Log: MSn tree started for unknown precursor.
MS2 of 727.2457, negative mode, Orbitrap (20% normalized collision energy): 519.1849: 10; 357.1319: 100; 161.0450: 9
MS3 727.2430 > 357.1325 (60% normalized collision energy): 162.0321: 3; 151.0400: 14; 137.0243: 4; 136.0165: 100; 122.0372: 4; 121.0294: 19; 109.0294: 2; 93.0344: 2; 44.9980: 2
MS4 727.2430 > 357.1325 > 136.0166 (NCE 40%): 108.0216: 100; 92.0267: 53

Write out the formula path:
C33H43O18- -(C13H22O12)-> C20H21O6-
1. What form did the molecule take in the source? [M+HCOO]-
2. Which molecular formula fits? C32H42O16
3. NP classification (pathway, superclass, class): Shikimates and Phenylpropanoids > Lignans
4. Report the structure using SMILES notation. COc1cc(C2OCC3C(c4ccc(OC5OC(CO)C(O)C(O)C5O)c(OC)c4)OCC23)ccc1OC1OC(CO)C(O)C(O)C1O
5. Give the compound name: Pinoresinol diglucoside
